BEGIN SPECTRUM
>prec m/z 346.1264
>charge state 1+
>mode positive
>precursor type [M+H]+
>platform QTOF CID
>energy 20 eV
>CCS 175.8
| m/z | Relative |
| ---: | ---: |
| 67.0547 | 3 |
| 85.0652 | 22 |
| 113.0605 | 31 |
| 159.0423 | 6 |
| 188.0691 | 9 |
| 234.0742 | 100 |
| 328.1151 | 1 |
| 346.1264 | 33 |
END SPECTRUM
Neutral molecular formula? C16H18F3NO4. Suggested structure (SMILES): O=C(O)CN(Cc1ccc(C(F)(F)F)cc1)C(=O)C1CCCOC1.
